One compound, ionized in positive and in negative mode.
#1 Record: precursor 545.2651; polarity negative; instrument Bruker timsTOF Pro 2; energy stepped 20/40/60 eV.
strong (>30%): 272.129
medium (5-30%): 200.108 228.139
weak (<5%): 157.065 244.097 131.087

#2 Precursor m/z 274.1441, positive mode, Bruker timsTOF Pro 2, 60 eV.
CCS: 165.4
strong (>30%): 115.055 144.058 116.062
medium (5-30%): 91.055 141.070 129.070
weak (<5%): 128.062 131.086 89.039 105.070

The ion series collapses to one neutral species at 273.1362 from 545.2651 as [2M-H]-, 273.1368 from 274.1441 as [M+H]+.
Candidate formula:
C16H19NO3
Top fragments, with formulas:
from the [M+H]+ precursor, 144.058 C10H8O+, 141.070 C11H9+, 116.062 C9H8+, 115.055 C9H7+, 91.055 C7H7+
SMILES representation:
Cc1ccccc1C1CC1C(=O)NC1(C(=O)O)CCC1
